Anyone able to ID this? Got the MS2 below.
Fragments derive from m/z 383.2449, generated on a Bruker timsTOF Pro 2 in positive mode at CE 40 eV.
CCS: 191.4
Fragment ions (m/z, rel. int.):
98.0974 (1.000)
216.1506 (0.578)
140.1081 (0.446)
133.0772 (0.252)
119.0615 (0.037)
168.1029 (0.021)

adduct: [M+H]+
formula: C22H30N4O2
smiles: CC(=O)NC1(C(=O)N2CCCC(Cn3cnc4ccccc43)C2)CCCCC1
